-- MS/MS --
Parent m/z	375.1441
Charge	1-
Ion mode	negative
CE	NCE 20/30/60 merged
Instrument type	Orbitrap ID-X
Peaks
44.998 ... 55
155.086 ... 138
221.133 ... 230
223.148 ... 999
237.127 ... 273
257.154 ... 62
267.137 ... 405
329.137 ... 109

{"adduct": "[M+HCOO]-", "formula": "C19H22O5", "name": "13-Deoxy-Isogibberellic acid", "smiles": "C=C1CC23CC1CCC2C1=CC2OC(=O)C(C)(C2O)C1C3C(=O)O", "reported_from": "Spinacia oleracea"}
